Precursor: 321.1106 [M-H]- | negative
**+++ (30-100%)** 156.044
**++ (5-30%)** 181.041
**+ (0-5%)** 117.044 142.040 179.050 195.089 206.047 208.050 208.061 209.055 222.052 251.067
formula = C16H14N6O2
smiles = CCCn1nc(-c2nc(-c3n[nH]c4ccccc34)no2)ccc1=O
instrument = Bruker timsTOF Pro 2
collision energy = 40 eV
ccs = 267.7
